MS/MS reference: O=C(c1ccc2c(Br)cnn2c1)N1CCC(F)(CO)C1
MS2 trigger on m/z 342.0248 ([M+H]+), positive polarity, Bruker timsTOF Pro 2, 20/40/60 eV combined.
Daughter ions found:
- 222.9506 (100)
- 194.9558 (66)
- 342.0249 (64)
- 167.9450 (17)
- 322.0187 (10)
- 116.0378 (6)
- 145.0404 (4)
- 166.9496 (3)
CCS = 171.1
